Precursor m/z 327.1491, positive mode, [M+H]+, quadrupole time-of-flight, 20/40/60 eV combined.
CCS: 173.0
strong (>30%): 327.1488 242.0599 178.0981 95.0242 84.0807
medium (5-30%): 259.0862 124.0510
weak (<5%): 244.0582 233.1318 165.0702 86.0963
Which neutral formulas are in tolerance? C14H22N4O3S (+1.7 ppm), C9H17F3N8O2 (-2.6 ppm), C17H18F4N2 (+3.7 ppm); 44 CHNOPSFCl formulas within 10 ppm
Elemental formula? C14H22N4O3S
Substructures: amide, sulfonamide, piperidine, pyrazole
Annotation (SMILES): O=C(c1cc[nH]n1)N1CCCC(S(=O)(=O)NC2CCCC2)C1
Name: N-cyclopentyl-1-(1H-pyrazole-3-carbonyl)piperidine-3-sulfonamide
